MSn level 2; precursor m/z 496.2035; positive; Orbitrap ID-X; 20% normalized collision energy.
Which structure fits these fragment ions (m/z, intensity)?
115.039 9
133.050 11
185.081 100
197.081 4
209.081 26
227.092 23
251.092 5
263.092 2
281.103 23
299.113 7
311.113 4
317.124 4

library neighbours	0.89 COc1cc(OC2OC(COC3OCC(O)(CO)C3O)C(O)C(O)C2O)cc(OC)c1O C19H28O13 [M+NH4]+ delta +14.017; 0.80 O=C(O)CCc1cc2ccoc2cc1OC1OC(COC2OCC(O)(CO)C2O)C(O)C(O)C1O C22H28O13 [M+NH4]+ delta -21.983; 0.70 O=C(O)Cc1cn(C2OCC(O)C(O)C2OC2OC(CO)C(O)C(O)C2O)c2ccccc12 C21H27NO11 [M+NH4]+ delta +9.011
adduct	[M+NH4]+
formula	C20H30O13
smiles	COc1cc(OC2OC(COC3OCC(O)C(O)C3O)C(O)C(O)C2O)cc(OC)c1OC
